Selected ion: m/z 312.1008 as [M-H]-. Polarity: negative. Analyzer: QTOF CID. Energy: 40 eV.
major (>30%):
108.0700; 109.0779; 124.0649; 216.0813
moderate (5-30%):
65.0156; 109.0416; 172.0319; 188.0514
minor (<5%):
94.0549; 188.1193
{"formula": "C11H18F3N3O2S", "groups": "sulfonamide; imidazole; trifluoromethyl", "smiles": "CCN(CCC(F)(F)F)S(=O)(=O)c1c[nH]c(C(C)C)n1"}
